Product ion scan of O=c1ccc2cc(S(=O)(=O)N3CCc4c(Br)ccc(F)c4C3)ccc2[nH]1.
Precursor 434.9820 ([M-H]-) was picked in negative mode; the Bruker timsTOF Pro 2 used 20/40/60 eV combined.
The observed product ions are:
tall (30-100%)	143.0379 [C9H5NO-]	434.9816 [C18H13BrFN2O3S-]
medium (5-30%)	144.0453 [C9H6NO-]	159.0326	206.9989 [C9H5NO3S-]
short (0-5%)	114.0344 [C8H4N-]
Ion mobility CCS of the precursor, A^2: 187.0
